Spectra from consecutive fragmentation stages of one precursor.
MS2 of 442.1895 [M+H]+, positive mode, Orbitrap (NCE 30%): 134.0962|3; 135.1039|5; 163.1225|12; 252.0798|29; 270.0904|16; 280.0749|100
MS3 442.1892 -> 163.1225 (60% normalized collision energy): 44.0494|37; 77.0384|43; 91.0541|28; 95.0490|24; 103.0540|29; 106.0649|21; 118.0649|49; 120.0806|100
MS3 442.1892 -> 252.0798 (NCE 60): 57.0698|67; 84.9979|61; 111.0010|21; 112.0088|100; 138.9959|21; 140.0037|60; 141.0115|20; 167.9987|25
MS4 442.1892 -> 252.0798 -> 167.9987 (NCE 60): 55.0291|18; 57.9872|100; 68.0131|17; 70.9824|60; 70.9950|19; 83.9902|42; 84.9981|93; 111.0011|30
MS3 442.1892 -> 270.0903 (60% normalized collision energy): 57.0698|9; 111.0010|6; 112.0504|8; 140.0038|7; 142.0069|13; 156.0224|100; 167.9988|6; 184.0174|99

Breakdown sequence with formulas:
C22H28N5O3S+ -(C12H13N3O3S)-> C10H15N2+
C22H28N5O3S+ -(C11H14N2O)-> C11H14N3O2S+ -(C5H10N)-> C6H4N2O2S+
1. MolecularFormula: C22H27N5O3S
2. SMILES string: CC(C)CN1C(=O)CSc2cnn(CC(=O)N3CCN(c4ccccc4)CC3)c(=O)c21
